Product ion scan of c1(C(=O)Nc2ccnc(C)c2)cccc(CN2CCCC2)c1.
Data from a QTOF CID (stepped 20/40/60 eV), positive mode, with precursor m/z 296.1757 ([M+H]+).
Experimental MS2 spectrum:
296.176; 100 <C18H22N3O+> | 119.050; 50 <C8H7O+> | 91.055; 39 <C7H7+> | 225.103; 23 <C14H13N2O+> | 110.061; 23 | 135.056; 8 <C7H7N2O+> | 184.076; 4 <C12H10NO+> | 133.040; 4 <C7H5N2O+> | 227.118; 3 <C14H15N2O+> | 196.077; 3 <C13H10NO+>
198.092; 2 | 90.047; 2 <C7H6+>
